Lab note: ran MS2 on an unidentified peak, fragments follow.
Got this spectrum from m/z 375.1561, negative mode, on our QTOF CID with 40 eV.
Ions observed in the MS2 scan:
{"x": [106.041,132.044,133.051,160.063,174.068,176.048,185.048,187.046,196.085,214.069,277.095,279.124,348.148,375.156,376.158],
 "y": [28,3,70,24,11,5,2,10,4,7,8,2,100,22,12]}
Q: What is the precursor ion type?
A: [M-H]-
Q: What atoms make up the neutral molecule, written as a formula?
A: C20H20N6O2
Q: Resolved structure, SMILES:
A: Cc1ccc(CN2C(=O)CCC2C(=O)Nc2cnn(-c3ncccn3)c2)cc1
Q: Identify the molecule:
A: 1-[(4-methylphenyl)methyl]-5-oxo-N-[1-(pyrimidin-2-yl)-1H-pyrazol-4-yl]pyrrolidine-2-carboxamide
